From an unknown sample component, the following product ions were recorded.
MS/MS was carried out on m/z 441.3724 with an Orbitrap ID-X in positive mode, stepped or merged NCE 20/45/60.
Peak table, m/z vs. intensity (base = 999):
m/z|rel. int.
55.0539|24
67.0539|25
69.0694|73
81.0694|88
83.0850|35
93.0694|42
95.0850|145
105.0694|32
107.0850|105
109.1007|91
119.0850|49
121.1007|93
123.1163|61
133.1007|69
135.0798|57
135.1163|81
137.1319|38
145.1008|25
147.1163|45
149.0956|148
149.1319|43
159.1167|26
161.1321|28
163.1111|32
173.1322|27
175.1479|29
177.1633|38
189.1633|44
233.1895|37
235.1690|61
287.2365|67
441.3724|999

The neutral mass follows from [M+H]+ as 441.3724 - 1.0073 = 440.3651 Da.
Only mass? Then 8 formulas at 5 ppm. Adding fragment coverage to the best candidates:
C30H48O2 -0.7 ppm, 100%
C23H48N6S -2.3 ppm, 76%
C23H45FN6O +2.8 ppm, 88%
C28H47F3 +4.9 ppm, 73%
Best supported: C30H48O2, mass error -0.7 ppm, RDBE 7.
Product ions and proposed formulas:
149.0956 C10H13O+, loss of C20H36O
121.1007 C9H13+, loss of C21H36O2
109.1007 C8H13+, loss of C22H36O2
107.0850 C8H11+, loss of C22H38O2
95.0850 C7H11+, loss of C23H38O2
Parts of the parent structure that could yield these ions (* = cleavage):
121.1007 *C1C(C)C(C)CCC1(*)C
Chemotaxonomic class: Lipids and lipid-like molecules > Prenol lipids
Result: neoilexonol | C30H48O2 | CC1CCC2(C)CCC3(C)C(=CC(=O)C4C5(C)CCC(O)C(C)(C)C5CCC43C)C2C1C
